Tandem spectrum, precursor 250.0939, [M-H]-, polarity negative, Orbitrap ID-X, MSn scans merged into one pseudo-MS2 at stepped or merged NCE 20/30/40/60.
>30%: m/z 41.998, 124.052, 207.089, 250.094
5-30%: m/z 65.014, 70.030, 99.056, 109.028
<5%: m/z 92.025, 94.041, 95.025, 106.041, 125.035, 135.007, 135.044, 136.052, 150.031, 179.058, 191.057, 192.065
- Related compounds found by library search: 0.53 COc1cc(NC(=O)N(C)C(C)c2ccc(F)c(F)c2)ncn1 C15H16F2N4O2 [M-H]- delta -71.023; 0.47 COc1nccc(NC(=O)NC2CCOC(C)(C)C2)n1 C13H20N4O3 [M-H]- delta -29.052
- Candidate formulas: C10H21NO2S2 (-0.8 ppm), C8H15F2N5S (-1.8 ppm), C10H13N5O3 (-2.6 ppm), C9H17NO7 (+2.7 ppm), C10H16ClF2N3 (+4.4 ppm); 6 CHNOPSFCl formulas within 5 ppm
- Formula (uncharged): C10H13N5O3
- Give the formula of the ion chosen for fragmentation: C10H12N5O3-
- Peak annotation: 207.089 C9H11N4O2-, 124.052 C5H6N3O-, 41.998 CNO-
- Parent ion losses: CHNO (isocyanic acid) to 207.089
- Are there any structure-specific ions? 41.998 = cyanate
- SMILES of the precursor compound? C1CNC(=O)CN1C(=O)Nc1ccnc(OC)n1
